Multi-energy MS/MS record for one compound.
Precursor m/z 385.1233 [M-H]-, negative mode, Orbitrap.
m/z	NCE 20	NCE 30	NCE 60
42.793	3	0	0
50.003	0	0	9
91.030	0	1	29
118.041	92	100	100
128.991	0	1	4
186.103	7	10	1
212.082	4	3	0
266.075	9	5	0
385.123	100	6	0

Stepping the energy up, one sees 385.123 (C20H19ClFN4O-) lose its lead to 118.041 (C6H4N3-).
FRAGMENTS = 118.041 C6H4N3-; 91.030 C5H3N2-
FORMULA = C20H20ClFN4O
SMILES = CC(NC(=O)C1CCN(c2ccc(C#N)cn2)CC1)c1ccc(Cl)c(F)c1
